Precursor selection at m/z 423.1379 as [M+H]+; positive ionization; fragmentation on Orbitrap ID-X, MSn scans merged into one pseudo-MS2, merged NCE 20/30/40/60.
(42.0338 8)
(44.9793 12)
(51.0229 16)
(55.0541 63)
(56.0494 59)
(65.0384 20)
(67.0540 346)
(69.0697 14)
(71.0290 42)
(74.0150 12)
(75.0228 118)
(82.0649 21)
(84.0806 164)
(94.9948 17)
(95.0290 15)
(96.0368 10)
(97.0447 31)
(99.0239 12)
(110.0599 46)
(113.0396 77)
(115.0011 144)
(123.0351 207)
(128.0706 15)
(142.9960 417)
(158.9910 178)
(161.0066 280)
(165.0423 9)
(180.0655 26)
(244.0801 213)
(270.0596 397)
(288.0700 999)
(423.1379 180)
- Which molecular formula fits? C20H23FN2O5S
- Which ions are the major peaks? 270.0596 C12H13FNO3S+, 244.0801 C11H15FNO2S+, 161.0066 C6H6FO2S+, 142.9960 C6H4FOS+, 67.0540 C5H7+
- Identify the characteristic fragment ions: 84.0806 = tetrahydropyridinium (piperidine type)
- Best-matching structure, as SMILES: COc1cccc(NC(=O)N2CCC(S(=O)(=O)c3ccc(F)cc3)CC2)c1OC
